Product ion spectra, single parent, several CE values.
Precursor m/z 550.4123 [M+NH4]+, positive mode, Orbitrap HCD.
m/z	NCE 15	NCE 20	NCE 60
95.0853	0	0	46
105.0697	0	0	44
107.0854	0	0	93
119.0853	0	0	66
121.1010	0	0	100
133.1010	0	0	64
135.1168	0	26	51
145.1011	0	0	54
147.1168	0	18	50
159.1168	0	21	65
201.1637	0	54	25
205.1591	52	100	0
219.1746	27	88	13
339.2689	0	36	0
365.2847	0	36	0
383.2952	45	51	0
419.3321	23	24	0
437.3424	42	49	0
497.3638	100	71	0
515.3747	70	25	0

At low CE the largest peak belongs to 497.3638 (C32H49O4+); by high CE, 121.1010 (C9H13+) is largest.
FRAGMENTS: 515.3747 C32H51O5+, 497.3638 C32H49O4+, 437.3424 C30H45O2+, 419.3321 C30H43O+, 383.2952 C26H39O2+, 365.2847 C26H37O+, 339.2689 C24H35O+, 219.1746 C15H23O+
FORMULA: C32H52O6
CLASS: Prenol lipids / Triterpenoids
SMILES: CC(=O)OC(C(O)CC(C)C1=C2CC(O)C3C4(C)CCC(=O)C(C)(C)C4CCC3(C)C2(C)CC1)C(C)(C)O
NAME: alisol A 24-acetate
